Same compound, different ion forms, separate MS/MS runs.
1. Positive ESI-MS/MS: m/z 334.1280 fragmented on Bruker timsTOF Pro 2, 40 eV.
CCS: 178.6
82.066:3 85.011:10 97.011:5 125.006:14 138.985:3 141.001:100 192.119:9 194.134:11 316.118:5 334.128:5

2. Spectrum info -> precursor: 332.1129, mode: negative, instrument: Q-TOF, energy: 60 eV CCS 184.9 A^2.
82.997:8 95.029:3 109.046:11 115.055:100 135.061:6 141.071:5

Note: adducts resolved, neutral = 333.1207 from 334.1280 as [M+H]+; 333.1202 from 332.1129 as [M-H]-.
- Which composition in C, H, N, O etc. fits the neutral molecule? C18H20FNO2S
- Formula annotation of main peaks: from the [M-H]- precursor, 141.071 C11H9-; 135.061 C9H8F-; 115.055 C9H7-; 109.046 C7H6F-
- What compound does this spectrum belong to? 3-({4-[(2-fluorophenyl)methyl]piperidin-1-yl}methyl)thiophene-2-carboxylic acid
- Proposed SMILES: O=C(O)c1sccc1CN1CCC(Cc2ccccc2F)CC1
